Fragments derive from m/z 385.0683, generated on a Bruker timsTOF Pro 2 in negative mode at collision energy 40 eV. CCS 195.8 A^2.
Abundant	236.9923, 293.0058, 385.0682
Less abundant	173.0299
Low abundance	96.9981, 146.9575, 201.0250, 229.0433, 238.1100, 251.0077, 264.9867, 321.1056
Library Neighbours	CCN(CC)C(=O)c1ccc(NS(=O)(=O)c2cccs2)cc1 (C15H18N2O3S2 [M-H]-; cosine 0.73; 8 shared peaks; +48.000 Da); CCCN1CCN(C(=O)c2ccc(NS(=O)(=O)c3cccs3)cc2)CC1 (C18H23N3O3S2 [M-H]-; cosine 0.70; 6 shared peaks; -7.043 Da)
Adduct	[M-H]-
Formula	C19H18N2O3S2
Fragments	293.0058 C12H9N2O3S2-, 236.9923 C10H7NO2S2-, 146.9575 C4H3O2S2-
Neutral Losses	C7H8 (toluene) to 293.0058
Rdbe	12
Groups	amide; aniline nitrogen; sulfonamide; benzene ring; thiophene
Smiles	CN(Cc1ccccc1)C(=O)c1ccc(NS(=O)(=O)c2cccs2)cc1
